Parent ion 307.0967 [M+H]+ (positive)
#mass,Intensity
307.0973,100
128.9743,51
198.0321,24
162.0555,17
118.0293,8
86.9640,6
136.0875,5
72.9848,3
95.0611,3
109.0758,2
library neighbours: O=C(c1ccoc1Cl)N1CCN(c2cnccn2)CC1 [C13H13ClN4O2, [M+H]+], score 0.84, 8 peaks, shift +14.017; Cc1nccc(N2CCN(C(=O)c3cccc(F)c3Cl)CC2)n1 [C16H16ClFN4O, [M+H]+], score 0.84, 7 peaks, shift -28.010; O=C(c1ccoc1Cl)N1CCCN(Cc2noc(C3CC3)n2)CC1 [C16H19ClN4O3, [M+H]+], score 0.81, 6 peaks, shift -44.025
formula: C14H15ClN4O2
precursor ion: C14H16ClN4O2+
fragments: 198.0321 C9H9ClNO2+; 162.0555 C9H8NO2+; 128.9743 C5H2ClO2+
smiles: Cc1nccc(N2CCN(C(=O)c3ccoc3Cl)CC2)n1
instrument: Bruker timsTOF Pro 2
collision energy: 20/40/60 eV combined
